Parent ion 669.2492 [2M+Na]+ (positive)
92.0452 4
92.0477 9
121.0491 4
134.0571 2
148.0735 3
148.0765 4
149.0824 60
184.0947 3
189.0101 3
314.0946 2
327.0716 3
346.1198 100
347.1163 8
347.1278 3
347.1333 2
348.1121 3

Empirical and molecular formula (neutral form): C15H21N3O3S. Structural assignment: CON(C)C(=O)c1cccnc1SC(C)C(=O)N1CCCC1. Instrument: Bruker timsTOF Pro 2. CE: 60 eV. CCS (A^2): 246.8.
